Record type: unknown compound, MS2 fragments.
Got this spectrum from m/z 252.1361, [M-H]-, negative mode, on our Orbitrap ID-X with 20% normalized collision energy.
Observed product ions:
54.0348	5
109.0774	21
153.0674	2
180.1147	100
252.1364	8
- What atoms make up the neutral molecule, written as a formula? C12H19N3O3
- Please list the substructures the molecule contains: carboxylic acid, amide, pyrazole
- SMILES: CCc1cc(C(=O)N(CC)CCC(=O)O)n(C)n1
